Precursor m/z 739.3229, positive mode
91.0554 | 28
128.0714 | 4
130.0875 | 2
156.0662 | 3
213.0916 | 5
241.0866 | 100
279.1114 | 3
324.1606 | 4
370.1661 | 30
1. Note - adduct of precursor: [2M+H]+
2. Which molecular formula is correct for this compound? C21H23NO5
3. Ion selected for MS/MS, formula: C42H47N2O10+
4. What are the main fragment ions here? 370.1661 C21H24NO5+, 324.1606 C20H22NO3+, 241.0866 C15H13O3+, 213.0916 C14H13O2+, 128.0714 C6H10NO2+, 91.0554 C7H7+
5. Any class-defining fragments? 91.0554 = benzyl/tropylium
6. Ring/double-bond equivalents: 11
7. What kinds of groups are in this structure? carboxylic acid; amide; methoxy; benzene ring; pyrrolidine
8. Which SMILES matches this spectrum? C1CC(C)(C(=O)O)CN1C(=O)c1ccc(OCc2ccccc2)c(OC)c1
9. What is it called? 1-[4-(benzyloxy)-3-methoxybenzoyl]-3-methylpyrrolidine-3-carboxylic acid
10. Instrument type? Bruker timsTOF Pro 2
11. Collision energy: 60 eV
12. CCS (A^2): 265.1
